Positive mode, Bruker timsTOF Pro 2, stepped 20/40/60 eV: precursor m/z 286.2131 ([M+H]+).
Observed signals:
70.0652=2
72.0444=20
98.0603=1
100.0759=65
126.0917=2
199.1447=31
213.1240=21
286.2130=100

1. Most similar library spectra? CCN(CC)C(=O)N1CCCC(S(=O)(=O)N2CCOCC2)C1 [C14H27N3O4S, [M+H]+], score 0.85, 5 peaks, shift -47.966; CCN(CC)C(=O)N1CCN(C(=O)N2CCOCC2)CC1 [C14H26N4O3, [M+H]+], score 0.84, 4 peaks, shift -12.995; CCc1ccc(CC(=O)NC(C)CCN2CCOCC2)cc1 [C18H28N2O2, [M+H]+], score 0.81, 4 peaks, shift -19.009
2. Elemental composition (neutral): C14H27N3O3
3. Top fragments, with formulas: 213.1240 C10H17N2O3+, 199.1447 C10H19N2O2+, 100.0759 C5H10NO+, 72.0444 C3H6NO+
4. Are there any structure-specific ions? 100.0759 = methylene-morpholinium
5. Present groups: tertiary amine, urea, morpholine
6. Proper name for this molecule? N,N-diethyl-2-[(morpholin-4-yl)methyl]morpholine-4-carboxamide
7. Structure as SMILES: CCN(CC)C(=O)N1CCOC(CN2CCOCC2)C1
